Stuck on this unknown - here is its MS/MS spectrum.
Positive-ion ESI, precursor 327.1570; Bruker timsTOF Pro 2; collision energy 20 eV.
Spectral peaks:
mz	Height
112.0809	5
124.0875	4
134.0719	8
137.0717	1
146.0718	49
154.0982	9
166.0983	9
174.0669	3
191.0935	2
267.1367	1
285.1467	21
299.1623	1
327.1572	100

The [M+H]+ assignment implies a neutral mass of 327.1570 - 1.0073 = 326.1497 Da.
Taking C16H18N6O2 from the 47 candidates at 10 ppm (+1.8 ppm error, RDBE 11).
Key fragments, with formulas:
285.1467 C14H17N6O+, loss of C2H2O
174.0669 C9H8N3O+, loss of C7H11N3O
166.0983 C8H12N3O+, loss of C8H7N3O
154.0982 C7H12N3O+, loss of C9H7N3O
146.0718 C8H8N3+, loss of C8H11N3O2
134.0719 C7H8N3+, loss of C9H11N3O2
124.0875 C6H10N3+, loss of C10H9N3O2
Annotation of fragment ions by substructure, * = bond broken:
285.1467 *C(CN(*)CC)c1noc(Cn2ncc3cc(C)cnc32)n1
146.0718 *Cn1ncc2cc(C)cnc21
134.0719 *n1ncc2cc(C)cnc21
Verdict: 1-ethyl-4-[5-({5-methyl-1H-pyrazolo[3,4-b]pyridin-1-yl}methyl)-1,2,4-oxadiazol-3-yl]pyrrolidin-2-one, formula C16H18N6O2, SMILES C(c1nc(C2CC(=O)N(CC)C2)no1)n1ncc2cc(C)cnc21.
